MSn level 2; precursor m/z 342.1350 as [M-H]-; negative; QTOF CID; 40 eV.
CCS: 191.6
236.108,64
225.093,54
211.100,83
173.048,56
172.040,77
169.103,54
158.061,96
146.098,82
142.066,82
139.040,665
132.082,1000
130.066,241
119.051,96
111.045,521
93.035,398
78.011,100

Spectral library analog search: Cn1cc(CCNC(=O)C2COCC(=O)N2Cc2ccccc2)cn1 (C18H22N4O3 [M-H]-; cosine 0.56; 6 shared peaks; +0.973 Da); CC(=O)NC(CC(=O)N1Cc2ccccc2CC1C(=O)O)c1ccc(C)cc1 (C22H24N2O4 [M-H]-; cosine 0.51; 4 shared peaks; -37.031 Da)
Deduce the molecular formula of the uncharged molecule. C19H21NO5
Which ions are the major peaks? 158.061 C10H8NO-, 139.040 C7H7O3-, 132.082 C9H10N-, 130.066 C9H8N-, 119.051 C8H7O-, 111.045 C6H7O2-, 93.035 C6H5O-, 78.011 C5H2O-
Anyone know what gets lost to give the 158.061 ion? C9H12O4
Structure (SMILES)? O1CC(c2ccccc2)N(C(=O)c2cc(C(=O)O)c(CC)o2)CC1C
